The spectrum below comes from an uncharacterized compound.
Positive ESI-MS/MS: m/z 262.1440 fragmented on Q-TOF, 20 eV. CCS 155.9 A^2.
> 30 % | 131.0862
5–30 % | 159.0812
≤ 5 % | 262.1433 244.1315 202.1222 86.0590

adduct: [M+H]+
formula: C15H19NO3
name: 3-{N-methyl-1-[1-(2-methylphenyl)cyclopropyl]formamido}propanoic acid
smiles: Cc1ccccc1C1(C(=O)N(C)CCC(=O)O)CC1
